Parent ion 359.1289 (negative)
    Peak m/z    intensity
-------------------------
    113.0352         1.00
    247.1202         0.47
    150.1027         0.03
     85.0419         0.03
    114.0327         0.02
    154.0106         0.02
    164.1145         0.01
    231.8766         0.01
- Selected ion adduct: [M-H]-
- From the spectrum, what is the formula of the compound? C18H21ClN4O2
- Which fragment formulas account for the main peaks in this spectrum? 247.1202 C12H15N4O2-, 150.1027 C8H12N3-, 113.0352 C4H5N2O2-
- Molecular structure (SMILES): CC(NC(=O)c1ccccc1Cl)C(=O)NC1CCCc2c1cnn2C
- Instrument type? Bruker timsTOF Pro 2
- CE: 40 eV
- Collision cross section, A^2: 186.6
